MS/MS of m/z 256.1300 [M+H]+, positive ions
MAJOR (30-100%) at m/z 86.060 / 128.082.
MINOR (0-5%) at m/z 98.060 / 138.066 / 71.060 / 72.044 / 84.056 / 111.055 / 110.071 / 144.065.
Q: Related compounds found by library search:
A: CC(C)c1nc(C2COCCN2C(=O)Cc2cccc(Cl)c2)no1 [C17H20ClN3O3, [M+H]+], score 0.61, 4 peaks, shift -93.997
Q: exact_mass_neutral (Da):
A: 255.1219
Q: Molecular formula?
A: C11H17N3O4
Q: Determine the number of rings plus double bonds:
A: 5
Q: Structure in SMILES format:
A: CC(C)c1nc(C2CN(C(=O)CO)CCO2)no1
Q: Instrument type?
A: Bruker timsTOF Pro 2
Q: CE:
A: 40 eV
Q: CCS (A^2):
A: 156.7
